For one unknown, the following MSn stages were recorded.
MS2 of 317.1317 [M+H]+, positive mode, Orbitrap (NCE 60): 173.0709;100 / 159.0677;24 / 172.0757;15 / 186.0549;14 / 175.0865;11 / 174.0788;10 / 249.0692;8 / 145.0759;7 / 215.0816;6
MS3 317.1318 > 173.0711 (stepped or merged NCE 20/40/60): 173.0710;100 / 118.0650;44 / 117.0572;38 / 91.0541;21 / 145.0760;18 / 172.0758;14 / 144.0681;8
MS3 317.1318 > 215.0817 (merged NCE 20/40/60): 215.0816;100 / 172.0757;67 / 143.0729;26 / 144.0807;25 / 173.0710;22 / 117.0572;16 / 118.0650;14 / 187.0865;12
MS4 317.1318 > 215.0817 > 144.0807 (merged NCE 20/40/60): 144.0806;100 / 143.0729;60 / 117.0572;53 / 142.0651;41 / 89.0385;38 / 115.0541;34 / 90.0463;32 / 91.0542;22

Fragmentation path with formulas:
C17H21N2O2S+ -(C7H12OS)-> C10H9N2O+
C17H21N2O2S+ -(C5H10S)-> C12H11N2O2+
Which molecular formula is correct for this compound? C17H20N2O2S. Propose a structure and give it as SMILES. c1(CNC(=O)CSC2CCCC2)ccnc(-c2ccco2)c1.
